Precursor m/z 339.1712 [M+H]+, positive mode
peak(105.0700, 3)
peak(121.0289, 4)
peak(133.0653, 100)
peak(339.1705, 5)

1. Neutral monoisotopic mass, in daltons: 338.1630
2. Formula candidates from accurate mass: C20H22N2O3 (+2.6 ppm), C15H22F4N2O2 (+6.5 ppm), C15H20F2N6O (-8.1 ppm), C13H27FN4OS2 (+8.6 ppm); 45 CHNOPSFCl formulas within 10 ppm
3. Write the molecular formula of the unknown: C20H22N2O3
4. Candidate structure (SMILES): c1(C)c(C)cccc1C(=O)N1CCN(C(=O)c2cccc(O)c2)CC1
5. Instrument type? Bruker timsTOF Pro 2
6. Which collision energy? 20 eV
7. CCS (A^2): 188.0
